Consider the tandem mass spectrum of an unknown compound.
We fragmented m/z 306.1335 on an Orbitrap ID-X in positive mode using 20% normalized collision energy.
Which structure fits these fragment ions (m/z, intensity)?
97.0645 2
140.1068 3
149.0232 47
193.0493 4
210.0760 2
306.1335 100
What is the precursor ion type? [M+H]+. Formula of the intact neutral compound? C16H19NO5. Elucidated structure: O=C(c1ccc2c(c1)OCO2)N1CCOC2(CCOCC2)C1.
